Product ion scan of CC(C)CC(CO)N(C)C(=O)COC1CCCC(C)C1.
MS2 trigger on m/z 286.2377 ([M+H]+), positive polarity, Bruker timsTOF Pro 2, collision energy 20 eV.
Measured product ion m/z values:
productMz = [190.1446,90.0555,286.2382,97.1020,172.1339,114.1281];
abundance = [1.00,0.15,0.06,0.05,0.04,0.03];
